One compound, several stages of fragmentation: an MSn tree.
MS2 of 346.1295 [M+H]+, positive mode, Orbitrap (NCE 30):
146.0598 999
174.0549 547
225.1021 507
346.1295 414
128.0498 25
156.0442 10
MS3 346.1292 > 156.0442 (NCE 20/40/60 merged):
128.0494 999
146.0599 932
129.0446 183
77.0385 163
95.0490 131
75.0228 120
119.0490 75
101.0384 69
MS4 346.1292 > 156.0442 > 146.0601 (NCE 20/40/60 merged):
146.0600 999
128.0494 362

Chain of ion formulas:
C19H16N5O2+ -(C9H10N4O)-> C10H6NO+
formula	C19H15N5O2
smiles	N#Cc1nccnc1OC1CCN(C(=O)c2nccc3ccccc23)C1
